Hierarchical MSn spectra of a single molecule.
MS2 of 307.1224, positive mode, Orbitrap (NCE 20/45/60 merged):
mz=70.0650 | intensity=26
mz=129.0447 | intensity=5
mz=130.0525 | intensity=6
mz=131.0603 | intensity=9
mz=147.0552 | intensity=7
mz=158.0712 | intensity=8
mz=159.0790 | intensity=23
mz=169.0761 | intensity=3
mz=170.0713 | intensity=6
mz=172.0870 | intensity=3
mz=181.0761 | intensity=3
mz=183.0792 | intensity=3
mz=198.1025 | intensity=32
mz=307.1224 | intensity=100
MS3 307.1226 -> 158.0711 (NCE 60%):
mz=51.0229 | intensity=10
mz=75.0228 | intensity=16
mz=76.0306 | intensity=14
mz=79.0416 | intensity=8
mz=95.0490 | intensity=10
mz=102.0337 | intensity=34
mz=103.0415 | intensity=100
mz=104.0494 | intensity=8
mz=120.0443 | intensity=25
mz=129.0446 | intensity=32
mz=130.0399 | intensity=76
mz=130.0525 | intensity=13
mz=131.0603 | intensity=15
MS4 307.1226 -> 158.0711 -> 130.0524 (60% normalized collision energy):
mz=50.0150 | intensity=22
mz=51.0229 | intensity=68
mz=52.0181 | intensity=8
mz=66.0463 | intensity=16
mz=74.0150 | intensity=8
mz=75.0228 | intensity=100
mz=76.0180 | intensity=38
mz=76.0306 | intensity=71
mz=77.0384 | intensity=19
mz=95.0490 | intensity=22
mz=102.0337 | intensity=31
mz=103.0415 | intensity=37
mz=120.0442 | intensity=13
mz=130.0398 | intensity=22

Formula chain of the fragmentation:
C14H19N4O2S+ -(C5H11NO2S)-> C9H8N3+ -(CH2N)-> C8H6N2+
adduct	[M+H]+
formula	C14H18N4O2S
smiles	CN(C1CCN(c2cnc3ccccc3n2)C1)S(C)(=O)=O
